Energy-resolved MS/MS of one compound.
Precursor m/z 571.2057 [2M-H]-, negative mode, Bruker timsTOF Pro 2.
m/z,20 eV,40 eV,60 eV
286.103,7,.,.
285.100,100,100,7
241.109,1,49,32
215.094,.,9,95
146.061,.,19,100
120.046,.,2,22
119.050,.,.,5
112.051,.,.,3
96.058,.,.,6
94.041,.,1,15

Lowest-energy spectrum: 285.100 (C14H13N4O3-) on top. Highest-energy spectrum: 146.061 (C9H8NO-) on top.
Peak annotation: 285.100 C14H13N4O3-, 241.109 C13H13N4O-, 215.094 C11H11N4O-, 146.061 C9H8NO-, 120.046 C7H6NO-, 94.041 C4H4N3-. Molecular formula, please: C14H14N4O3. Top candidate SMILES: n1nc2n(c1C)CCN(C(=O)c1cccc(C(=O)O)c1)C2.
